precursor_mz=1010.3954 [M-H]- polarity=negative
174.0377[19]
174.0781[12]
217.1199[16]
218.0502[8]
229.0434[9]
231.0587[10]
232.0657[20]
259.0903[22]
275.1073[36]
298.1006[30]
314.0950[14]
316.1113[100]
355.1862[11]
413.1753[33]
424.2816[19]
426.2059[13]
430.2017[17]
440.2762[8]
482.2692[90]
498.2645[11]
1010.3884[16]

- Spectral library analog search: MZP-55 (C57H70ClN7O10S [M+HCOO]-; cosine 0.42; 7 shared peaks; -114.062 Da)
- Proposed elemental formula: C50H62ClN11O6S2
- Deduced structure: O=C(CCCCCCC(=O)NC(C(=O)N1CC(O)CC1C(=O)NCc1ccc(-c2scnc2C)cc1)C(C)(C)C)N1CCN(c2cc(Nc3ncc(C(=O)Nc4c(C)cccc4Cl)s3)nc(C)n2)CC1
- Which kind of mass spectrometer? Orbitrap ID-X
- Which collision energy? stepped or merged NCE 20/45/60
